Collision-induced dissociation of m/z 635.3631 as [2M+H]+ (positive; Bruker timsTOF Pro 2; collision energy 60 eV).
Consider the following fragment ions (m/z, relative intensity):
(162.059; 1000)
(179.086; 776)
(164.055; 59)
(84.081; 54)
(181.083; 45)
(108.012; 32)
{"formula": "C14H27N3O3S", "groups": "sulfonamide, urea, piperidine", "smiles": "CS(=O)(=O)N1CCCC(NC(=O)NC2CCCCCC2)C1"}
